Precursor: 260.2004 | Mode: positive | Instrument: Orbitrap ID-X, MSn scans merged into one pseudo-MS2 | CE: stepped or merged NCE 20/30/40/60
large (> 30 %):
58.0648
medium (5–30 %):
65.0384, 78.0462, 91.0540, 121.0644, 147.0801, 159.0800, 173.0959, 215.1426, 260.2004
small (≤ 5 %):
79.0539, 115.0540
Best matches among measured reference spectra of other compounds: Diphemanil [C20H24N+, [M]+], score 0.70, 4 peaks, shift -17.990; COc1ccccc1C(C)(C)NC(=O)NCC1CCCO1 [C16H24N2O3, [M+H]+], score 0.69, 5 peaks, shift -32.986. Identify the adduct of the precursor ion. [M+H-H2O]+. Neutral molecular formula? C17H27NO2. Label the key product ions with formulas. 147.0801 C10H11O+, 121.0644 C8H9O+, 58.0648 C3H8N+. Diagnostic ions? 91.0540 = benzyl/tropylium, 58.0648 = dimethyliminium. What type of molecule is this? Anisoles. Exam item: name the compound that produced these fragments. venlafaxine. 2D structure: COc1ccc(C(CN(C)C)C2(O)CCCCC2)cc1.
